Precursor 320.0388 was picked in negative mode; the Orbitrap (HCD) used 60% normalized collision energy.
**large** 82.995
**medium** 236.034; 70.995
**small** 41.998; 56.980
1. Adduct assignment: [M-H]-
2. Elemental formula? C18H11NO3S
3. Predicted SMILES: O=C(Nc1ccc2c(=O)c3ccccc3oc2c1)c1cccs1
